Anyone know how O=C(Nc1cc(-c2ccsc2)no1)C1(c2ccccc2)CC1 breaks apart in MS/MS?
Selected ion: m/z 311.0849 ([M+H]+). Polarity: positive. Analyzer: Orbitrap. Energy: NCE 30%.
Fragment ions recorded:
# m/z (Th)|Abund (%)
117.0695|100
145.0645|11
150.0005|2
158.9760|3
202.0860|6
311.0846|8
